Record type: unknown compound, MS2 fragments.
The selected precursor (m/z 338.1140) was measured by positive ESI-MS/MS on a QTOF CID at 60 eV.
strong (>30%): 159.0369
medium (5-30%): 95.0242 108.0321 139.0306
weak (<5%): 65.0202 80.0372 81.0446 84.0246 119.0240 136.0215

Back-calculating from [M+H]+, 338.1140 - 1.0073 yields a neutral mass of 337.1067 Da.
Of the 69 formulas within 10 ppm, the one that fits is C16H17F2N3OS (+2.0 ppm, RDBE 9).
Top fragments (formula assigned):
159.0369 C6H5F2N2O+, loss of C10H13NS
139.0306 C6H4FN2O+, loss of C10H14FNS
108.0321 C5H4N2O+, loss of C11H14F2NS
95.0242 C4H3N2O+, loss of C12H15F2NS
80.0372 C4H4N2+, loss of C12H14F2NOS
Parts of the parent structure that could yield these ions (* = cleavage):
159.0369 *C(=O)c1ccn(CC(F)F)n1
108.0321 *Cn1ccc(C(*)=O)n1
95.0242 *C(=O)c1ccn(*)n1
80.0372 *Cn1ccc(*)n1
Conclusion: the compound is CC1(C)CN(C(=O)c2ccn(CC(F)F)n2)c2ccccc2S1, formula C16H17F2N3OS.
